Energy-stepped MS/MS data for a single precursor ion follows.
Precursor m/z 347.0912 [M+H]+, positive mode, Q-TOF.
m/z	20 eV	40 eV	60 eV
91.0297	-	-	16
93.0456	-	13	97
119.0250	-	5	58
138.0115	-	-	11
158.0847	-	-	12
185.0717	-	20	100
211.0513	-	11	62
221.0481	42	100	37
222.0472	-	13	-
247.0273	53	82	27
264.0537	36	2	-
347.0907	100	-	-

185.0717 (C11H9N2O+) becomes the base peak at high energy, while 347.0907 (C16H16ClN4O3+) holds that role at low energy.
1. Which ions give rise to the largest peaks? 264.0537 C12H11ClN3O2+; 247.0273 C12H8ClN2O2+; 221.0481 C11H10ClN2O+; 185.0717 C11H9N2O+; 158.0847 C10H10N2+; 93.0456 C5H5N2+; 91.0297 C5H3N2+
2. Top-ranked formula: C16H15ClN4O3
3. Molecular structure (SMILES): O=C1CC(NC(=O)Nc2ccnc(Oc3ccccc3Cl)c2)CN1
4. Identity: 1-[2-(2-chlorophenoxy)pyridin-4-yl]-3-(5-oxopyrrolidin-3-yl)urea
